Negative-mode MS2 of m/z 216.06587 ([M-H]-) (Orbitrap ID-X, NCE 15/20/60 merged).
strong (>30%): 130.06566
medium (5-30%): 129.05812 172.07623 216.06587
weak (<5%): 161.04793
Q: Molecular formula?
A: C12H11NO3
Q: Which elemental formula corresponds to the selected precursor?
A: C12H10NO3-
Q: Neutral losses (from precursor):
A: CO2 (carbon dioxide) to 172.07623
Q: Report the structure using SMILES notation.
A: n1oc(C)c(C(=O)O)c1-c1ccccc1C
